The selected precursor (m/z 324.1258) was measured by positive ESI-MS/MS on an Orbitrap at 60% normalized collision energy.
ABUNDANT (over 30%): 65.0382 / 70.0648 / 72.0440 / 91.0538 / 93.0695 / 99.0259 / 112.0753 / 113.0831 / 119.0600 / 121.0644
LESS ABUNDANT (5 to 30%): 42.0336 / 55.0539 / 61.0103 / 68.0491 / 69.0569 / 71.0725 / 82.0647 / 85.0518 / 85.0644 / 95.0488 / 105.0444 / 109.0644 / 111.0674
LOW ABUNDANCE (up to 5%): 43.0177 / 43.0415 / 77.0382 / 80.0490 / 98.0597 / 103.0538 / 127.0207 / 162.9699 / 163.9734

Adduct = [M+H]+
Formula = C16H21NO4S
Smiles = COC(=O)CSC1CCN(C(=O)COc2ccc(C)cc2)C1
